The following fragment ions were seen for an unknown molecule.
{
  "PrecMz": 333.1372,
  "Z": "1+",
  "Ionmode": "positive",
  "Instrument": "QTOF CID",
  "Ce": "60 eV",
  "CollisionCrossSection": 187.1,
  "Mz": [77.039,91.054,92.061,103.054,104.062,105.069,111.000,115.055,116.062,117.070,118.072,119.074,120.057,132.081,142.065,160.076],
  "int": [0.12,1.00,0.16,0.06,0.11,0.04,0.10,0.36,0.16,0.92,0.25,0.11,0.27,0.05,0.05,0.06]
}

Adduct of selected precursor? [M+H]+
Q: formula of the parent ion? C18H22ClN2O2+
What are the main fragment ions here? 117.070 C9H9+, 115.055 C9H7+, 104.062 C8H8+, 91.054 C7H7+, 77.039 C6H5+
Note: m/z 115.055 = C9H7+
Fragment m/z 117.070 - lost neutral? C9H13ClN2O2
What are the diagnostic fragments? 91.054 = benzyl/tropylium; 77.039 = phenyl
Empirical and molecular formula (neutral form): C18H21ClN2O2
Structure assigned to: 2-(2-chlorophenoxy)-N-({4-[(dimethylamino)methyl]phenyl}methyl)acetamide
Which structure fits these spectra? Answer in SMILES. CN(C)Cc1ccc(CNC(=O)COc2ccccc2Cl)cc1
